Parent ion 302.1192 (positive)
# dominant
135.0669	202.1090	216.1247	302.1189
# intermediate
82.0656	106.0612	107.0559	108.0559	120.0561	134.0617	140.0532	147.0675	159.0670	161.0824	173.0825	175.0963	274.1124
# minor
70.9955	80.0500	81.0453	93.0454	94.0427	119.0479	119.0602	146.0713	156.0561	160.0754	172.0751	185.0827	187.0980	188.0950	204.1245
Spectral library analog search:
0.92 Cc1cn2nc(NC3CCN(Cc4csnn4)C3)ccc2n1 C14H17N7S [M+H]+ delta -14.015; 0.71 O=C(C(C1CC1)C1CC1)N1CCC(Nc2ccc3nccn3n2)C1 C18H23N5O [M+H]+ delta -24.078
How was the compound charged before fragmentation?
[M+H]+
Calc. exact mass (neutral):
301.1110
Formulas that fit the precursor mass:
C13H15N7S (+3.2 ppm), C9H23N3O4S2 (-3.6 ppm), C12H25ClFNS2 (+6.1 ppm), C12H19N3O4S (+7.6 ppm); 40 CHNOPSFCl formulas within 10 ppm
MolecularFormula:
C13H15N7S
Fragment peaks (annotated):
216.1247 C11H14N5+, 202.1090 C10H12N5+, 173.0825 C9H9N4+, 161.0824 C8H9N4+, 135.0669 C6H7N4+
Structure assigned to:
N-{imidazo[1,2-b]pyridazin-6-yl}-1-[(1,2,3-thiadiazol-4-yl)methyl]pyrrolidin-3-amine
Structure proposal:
c1cn2nc(NC3CCN(Cc4csnn4)C3)ccc2n1
MS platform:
Bruker timsTOF Pro 2
CE:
stepped 20/40/60 eV
Collision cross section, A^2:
169.8
